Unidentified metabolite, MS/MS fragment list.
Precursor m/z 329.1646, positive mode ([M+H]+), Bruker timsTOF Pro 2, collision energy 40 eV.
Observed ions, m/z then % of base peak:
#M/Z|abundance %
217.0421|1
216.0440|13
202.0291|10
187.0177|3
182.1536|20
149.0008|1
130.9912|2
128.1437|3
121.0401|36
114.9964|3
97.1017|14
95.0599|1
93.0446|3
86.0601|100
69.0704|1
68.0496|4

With [M+H]+ as the ion type, we get M = 329.1646 - 1.0073 = 328.1573.
43 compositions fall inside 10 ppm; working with C14H24N4O3S (+1.3 ppm; RDBE 5).
Peak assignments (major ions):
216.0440 C7H10N3O3S+, loss of C7H15N
182.1536 C11H20NO+, loss of C3H5N3O2S
121.0401 C6H5N2O+, loss of C8H20N2O2S
97.1017 C7H13+, loss of C7H12N4O3S
86.0601 C4H8NO+, loss of C10H17N3O2S
With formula C14H24N4O3S, the structure that explains the spectrum is CN(C(=O)CCn1cc(S(N)(=O)=O)cn1)C1CCCCCC1.
